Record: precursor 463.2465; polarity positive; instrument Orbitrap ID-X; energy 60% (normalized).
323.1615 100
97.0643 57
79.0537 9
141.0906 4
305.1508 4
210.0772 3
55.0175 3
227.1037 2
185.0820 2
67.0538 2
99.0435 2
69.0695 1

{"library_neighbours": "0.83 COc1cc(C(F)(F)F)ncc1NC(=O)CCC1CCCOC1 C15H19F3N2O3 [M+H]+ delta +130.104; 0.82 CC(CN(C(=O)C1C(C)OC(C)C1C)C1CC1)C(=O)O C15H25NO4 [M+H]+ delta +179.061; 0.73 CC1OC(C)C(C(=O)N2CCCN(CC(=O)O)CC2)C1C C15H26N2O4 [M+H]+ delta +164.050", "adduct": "[M+H]+", "formula": "C25H30N6O3", "fragments": "323.1615 C17H19N6O+, 305.1508 C17H17N6+, 210.0772 C11H8N5+, 141.0906 C8H13O2+, 97.0643 C6H9O+, 79.0537 C6H7+", "smiles": "Nc1ccc(-c2nc(N3CC4CCC(C3)O4)c3cnn(C4CCC5(CC4)OCCO5)c3n2)cc1"}
